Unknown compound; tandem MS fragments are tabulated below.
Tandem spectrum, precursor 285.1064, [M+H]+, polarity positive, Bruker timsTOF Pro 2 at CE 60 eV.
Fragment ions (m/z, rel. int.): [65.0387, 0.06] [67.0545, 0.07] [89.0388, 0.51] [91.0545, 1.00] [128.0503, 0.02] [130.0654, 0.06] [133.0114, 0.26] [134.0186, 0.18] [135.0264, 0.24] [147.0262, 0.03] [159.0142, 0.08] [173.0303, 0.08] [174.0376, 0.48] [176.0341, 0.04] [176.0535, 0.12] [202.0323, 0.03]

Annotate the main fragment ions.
176.0535 C10H10NS+, 174.0376 C10H8NS+, 173.0303 C10H7NS+, 159.0142 C9H5NS+, 130.0654 C9H8N+, 89.0388 C7H5+, 67.0545 C5H7+, 65.0387 C5H5+
Neutral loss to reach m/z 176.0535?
C6H7NO
Neutral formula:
C16H16N2OS
Sum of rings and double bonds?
10
Which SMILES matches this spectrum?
Cc1nc(-c2ccc(C(=O)NC3CC=CC3)cc2)cs1
